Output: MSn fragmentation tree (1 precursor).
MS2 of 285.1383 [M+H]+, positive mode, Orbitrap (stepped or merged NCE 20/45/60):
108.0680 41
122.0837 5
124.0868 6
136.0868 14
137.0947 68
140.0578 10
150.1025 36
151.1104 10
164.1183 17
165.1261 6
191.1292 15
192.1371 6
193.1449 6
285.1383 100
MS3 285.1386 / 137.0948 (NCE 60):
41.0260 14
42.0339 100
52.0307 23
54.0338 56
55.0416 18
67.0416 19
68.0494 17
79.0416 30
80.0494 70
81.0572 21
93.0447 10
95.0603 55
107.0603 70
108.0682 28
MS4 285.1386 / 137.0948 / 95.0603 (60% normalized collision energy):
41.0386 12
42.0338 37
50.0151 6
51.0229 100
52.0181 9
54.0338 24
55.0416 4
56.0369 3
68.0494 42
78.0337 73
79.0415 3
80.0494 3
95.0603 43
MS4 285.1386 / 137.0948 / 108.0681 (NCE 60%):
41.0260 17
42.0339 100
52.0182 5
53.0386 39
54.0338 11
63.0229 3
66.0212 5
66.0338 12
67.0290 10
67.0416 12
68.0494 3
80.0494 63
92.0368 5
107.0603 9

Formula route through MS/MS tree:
C12H21N4O2S+, minus C5H10NO2S gives C7H11N3+, minus C2H4N gives C5H7N2+
C12H21N4O2S+, minus C5H10NO2S gives C7H11N3+, minus CH3N gives C6H8N2+
formula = C12H20N4O2S
smiles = CCS(=O)(=O)N1CCN(c2cc(C)nc(C)n2)CC1
